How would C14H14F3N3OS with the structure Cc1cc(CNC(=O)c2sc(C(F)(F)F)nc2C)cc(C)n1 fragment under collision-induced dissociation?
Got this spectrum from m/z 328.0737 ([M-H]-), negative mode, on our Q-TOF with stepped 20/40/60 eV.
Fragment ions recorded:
(70.9962) 323; (161.0723) 58; (165.9948) 999; (328.0734) 36
Collision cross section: 176.6
